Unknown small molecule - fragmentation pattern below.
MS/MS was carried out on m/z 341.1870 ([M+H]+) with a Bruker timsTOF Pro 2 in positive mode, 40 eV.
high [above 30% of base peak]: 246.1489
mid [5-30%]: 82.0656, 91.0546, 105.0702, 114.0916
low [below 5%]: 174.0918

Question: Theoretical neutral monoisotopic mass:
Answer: 340.1787
Question: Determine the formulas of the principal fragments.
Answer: 246.1489 C15H20NO2+; 114.0916 C6H12NO+; 82.0656 C5H8N+
Question: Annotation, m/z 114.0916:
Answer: C6H12NO+
Question: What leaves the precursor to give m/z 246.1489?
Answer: C5H5NO
Question: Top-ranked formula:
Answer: C20H24N2O3
Question: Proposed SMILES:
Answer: COC1CC(COc2cccnc2)N(C(=O)CCc2ccccc2)C1
Question: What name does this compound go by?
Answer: 1-[(2S,4R)-4-methoxy-2-[(pyridin-3-yloxy)methyl]pyrrolidin-1-yl]-3-phenylpropan-1-one
